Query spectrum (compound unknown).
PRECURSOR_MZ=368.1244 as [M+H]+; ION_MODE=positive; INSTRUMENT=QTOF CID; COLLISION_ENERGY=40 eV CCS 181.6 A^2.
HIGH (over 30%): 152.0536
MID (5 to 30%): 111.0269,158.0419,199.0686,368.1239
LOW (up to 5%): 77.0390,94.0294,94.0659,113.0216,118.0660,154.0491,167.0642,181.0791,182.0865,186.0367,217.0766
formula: C17H19F2N3O2S
smiles: Cc1nc2c(s1)C(N(C)C(=O)c1cccc(OCC(F)F)n1)CCC2
